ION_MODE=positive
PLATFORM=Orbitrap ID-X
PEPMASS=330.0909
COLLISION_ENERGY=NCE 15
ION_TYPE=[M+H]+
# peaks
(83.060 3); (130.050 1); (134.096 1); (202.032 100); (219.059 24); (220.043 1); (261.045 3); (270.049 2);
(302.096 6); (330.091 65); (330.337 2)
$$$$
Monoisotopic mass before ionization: 329.0834. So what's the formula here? C16H15N3O3S. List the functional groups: amide; imide; benzene ring; thiazole. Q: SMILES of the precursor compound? Cc1csc(-c2cccc(C(=O)NC3CCC(=O)NC3=O)c2)n1.
